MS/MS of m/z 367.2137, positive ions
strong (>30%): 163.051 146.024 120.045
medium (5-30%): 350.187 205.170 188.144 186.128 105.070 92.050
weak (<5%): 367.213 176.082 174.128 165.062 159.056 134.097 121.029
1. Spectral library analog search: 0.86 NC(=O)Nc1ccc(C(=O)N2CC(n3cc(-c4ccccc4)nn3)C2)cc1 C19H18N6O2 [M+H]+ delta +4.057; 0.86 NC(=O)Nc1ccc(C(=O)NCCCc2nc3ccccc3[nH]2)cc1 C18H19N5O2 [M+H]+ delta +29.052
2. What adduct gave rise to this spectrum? [M+H]+
3. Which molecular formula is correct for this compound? C21H26N4O2
4. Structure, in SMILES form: NC(=O)Nc1ccc(C(=O)NCC2CCN(CCc3ccccc3)C2)cc1
5. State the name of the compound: 4-(carbamoylamino)-N-{[1-(2-phenylethyl)pyrrolidin-3-yl]methyl}benzamide
6. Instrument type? Bruker timsTOF Pro 2
7. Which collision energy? 40 eV
8. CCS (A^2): 193.6
